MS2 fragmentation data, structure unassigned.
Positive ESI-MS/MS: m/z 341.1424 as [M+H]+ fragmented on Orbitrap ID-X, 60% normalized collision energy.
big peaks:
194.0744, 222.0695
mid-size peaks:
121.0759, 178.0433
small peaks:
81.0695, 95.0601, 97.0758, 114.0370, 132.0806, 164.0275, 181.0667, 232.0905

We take [M+H]+, so the intact neutral weighs 341.1424 - 1.0073 = 340.1351 Da.
Formula: C18H20N4OS, -1.9 ppm, RDBE 11 (one of 28 candidates at 5 ppm).
Fragment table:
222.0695 C10H12N3OS+, loss of C8H9N
194.0744 C9H12N3S+, loss of C9H9NO
178.0433 C8H8N3S+, loss of C10H13NO
132.0806 C9H10N+, loss of C9H11N3OS
Proposed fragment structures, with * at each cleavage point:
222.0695 *C(=O)CSc1cc(N2CCCC2)ncn1
194.0744 *CSc1cc(N2CCCC2)ncn1
178.0433 *Sc1cc(N2CCCC2)ncn1
All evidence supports C18H20N4OS with the connectivity O=C(CSc1cc(N2CCCC2)ncn1)N1CCc2ccccc21.
